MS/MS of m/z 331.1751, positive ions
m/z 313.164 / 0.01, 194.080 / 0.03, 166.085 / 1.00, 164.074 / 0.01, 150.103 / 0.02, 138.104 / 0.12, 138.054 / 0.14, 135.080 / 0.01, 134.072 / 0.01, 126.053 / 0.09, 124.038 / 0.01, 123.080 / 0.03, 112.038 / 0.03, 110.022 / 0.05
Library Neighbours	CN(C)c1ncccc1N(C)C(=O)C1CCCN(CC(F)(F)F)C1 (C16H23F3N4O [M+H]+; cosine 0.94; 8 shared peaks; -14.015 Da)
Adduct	[M+H]+
Formula	C15H21F3N4O
Fragments	166.085 C7H11F3N+, 138.054 C5H7F3N+, 126.053 C4H7F3N+
Smiles	CN(C)c1ncccc1NC(=O)C1CCCN(CC(F)(F)F)C1
Instrument	Bruker timsTOF Pro 2
Collision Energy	40 eV
Ccs	170.0
